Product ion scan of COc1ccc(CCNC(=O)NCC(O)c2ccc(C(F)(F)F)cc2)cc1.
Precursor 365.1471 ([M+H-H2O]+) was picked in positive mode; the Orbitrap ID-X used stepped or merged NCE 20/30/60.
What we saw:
msms:
  - [105.0702, 19, "C8H9+"]
  - [135.0803, 35, "C9H11O+"]
  - [148.0561, 18]
  - [168.0626, 24]
  - [188.0682, 100, "C9H9F3N+"]
  - [365.1481, 30, "C19H20F3N2O2+"]
